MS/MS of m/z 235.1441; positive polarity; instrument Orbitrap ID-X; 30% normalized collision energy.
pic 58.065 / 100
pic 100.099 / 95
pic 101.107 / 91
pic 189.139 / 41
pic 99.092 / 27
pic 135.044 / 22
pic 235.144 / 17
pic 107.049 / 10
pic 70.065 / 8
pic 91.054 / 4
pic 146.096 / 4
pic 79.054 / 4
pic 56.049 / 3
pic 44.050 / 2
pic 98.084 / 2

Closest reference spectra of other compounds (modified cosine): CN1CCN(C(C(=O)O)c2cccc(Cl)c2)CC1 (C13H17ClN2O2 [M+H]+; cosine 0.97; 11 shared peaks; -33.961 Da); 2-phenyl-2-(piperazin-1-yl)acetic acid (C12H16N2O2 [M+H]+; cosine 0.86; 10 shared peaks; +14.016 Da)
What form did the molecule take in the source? [M+H]+
Molecular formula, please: C13H18N2O2
Annotate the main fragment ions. 189.139 C12H17N2+; 101.107 C5H13N2+; 100.099 C5H12N2+; 99.092 C5H11N2+; 58.065 C3H8N+
Are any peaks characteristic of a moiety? 91.054 = benzyl/tropylium
Structure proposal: CN1CCN(C(C(=O)O)c2ccccc2)CC1
